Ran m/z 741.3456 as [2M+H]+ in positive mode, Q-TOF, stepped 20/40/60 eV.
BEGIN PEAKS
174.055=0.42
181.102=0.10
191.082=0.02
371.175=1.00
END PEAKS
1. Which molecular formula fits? C24H22N2O2
2. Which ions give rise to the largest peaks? 371.175 C24H23N2O2+; 181.102 C14H13+; 174.055 C10H8NO2+
3. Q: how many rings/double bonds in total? 15
4. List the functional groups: amide; lactam; benzene ring
5. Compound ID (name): N-(2,2-diphenylethyl)-2-oxo-1,2,3,4-tetrahydroquinoline-6-carboxamide
6. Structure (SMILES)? c12ccc(C(=O)NCC(c3ccccc3)c3ccccc3)cc1CCC(=O)N2
